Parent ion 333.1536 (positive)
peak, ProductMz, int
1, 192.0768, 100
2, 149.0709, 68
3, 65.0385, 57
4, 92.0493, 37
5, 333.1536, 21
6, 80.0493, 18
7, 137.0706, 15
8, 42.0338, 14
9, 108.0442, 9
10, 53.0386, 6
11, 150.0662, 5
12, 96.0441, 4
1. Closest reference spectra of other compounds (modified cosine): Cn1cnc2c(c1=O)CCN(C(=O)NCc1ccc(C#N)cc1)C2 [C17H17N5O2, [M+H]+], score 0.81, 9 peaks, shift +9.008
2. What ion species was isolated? [M+H]+
3. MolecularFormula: C14H19F3N4O2
4. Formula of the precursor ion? C14H20F3N4O2+
5. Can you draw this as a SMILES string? c12c(ncn(C)c1=O)CN(C(=O)NC(C(C)C)C(F)(F)F)CC2
6. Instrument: Orbitrap ID-X, MSn scans merged into one pseudo-MS2
7. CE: stepped or merged NCE 15/20/30/40/60
